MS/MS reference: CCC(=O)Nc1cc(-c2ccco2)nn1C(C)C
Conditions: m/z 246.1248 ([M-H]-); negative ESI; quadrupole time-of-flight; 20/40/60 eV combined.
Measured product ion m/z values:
+++, over 30% | 148.052, 204.078, 246.125
++, 5 to 30% | 104.038, 120.057, 174.031
+, up to 5% | 93.035, 118.030, 132.033, 146.036
Collision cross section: 163.2
